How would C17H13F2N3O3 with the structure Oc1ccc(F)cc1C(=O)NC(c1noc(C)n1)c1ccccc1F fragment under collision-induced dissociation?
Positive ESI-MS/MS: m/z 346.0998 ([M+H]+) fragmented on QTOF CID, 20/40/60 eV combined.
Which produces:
abundant (above 30% of base peak): 191.062, 149.052, 150.036, 139.019 [C7H4FO2+]
less abundant (5-30%): 124.056 [C7H7FN+], 120.038, 122.040 [C7H5FN+], 208.089, 83.029 [C5H4F+], 111.024 [C6H4FO+], 166.078 [C8H9FN3+], 95.030 [C6H4F+]
CCS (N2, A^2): 175.2
